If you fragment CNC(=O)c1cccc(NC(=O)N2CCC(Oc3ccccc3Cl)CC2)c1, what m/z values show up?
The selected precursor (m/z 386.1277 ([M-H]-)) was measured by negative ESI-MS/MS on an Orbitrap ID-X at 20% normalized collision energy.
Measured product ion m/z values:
126.995 100% "C6H4ClO-"; 175.051 4% "C9H7N2O2-"; 258.124 16% "C14H16N3O2-"; 386.126 24% "C20H21ClN3O3-"
